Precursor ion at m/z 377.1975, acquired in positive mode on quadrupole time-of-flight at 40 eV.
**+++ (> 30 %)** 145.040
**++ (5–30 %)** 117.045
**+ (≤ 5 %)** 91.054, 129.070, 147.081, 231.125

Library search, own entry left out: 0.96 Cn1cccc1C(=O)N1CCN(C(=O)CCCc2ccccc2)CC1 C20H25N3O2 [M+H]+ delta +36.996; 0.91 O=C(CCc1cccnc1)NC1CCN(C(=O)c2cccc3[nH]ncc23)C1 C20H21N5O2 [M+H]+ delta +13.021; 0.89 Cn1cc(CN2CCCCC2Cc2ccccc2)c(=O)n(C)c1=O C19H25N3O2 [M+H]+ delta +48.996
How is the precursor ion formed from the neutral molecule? [M+H]+
Candidate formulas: C22H24N4O2 (+0.8 ppm), C14H28N6O4S (+2.5 ppm), C11H27ClF2N8O2 (-3.0 ppm), C17H24F4N4O (+4.3 ppm), C22H29FO2S (+8.0 ppm); 70 CHNOPSFCl formulas within 10 ppm
What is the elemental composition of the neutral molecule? C22H24N4O2
Fragment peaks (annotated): 145.040 C8H5N2O+, 117.045 C7H5N2+, 91.054 C7H7+
Anyone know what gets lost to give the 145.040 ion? C14H20N2O
Structure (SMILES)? c1(C(=O)N2CCN(C(=O)CCCc3ccccc3)CC2)ccc2[nH]cnc2c1
